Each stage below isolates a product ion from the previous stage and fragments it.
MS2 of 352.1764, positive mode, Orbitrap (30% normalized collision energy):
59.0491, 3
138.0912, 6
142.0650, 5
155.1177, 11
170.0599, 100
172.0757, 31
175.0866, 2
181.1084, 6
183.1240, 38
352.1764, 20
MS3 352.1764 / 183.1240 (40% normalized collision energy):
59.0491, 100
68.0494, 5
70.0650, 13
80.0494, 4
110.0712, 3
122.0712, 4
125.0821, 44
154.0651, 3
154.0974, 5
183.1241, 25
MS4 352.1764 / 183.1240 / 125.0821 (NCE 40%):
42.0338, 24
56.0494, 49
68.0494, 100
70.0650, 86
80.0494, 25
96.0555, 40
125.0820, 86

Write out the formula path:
C19H22N5O2+, minus C11H7NO gives C8H15N4O+, minus C3H6O gives C5H9N4+
adduct: [M+H]+
formula: C19H21N5O2
smiles: COCCn1nnc2c1CCN(C(=O)c1cnc3ccccc3c1C)C2
